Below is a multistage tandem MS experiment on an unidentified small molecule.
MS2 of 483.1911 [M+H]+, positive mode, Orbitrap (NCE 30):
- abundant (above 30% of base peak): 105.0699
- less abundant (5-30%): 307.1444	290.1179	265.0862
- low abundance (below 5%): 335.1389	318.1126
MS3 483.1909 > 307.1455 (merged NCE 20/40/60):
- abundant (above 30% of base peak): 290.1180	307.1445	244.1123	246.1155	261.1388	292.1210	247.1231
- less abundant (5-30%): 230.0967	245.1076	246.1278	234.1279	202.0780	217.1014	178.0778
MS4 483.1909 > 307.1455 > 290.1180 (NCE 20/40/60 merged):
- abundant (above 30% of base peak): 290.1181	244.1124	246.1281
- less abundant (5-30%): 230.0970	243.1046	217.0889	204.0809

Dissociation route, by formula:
C29H27N2O5+ -(C10H8O3)-> C19H19N2O2+ -(H3N)-> C19H16NO2+
Question: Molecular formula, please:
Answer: C29H26N2O5
Question: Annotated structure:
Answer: Cc1noc(-c2ccc(-c3ccc(C4(C(=O)O)CC4)cc3)cc2)c1NC(=O)OC(C)c1ccccc1
